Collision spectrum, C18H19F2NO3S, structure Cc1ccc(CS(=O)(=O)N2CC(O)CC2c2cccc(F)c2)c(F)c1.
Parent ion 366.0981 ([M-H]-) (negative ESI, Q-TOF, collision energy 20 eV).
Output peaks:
[63.9635,5][O2S-] [121.0646,6] [123.0607,6][C8H8F-]
[185.0290,4] [187.0239,100][C8H8FO2S-] [226.0365,3]
[244.0448,7][C10H11FNO3S-]
Collision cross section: 176.5
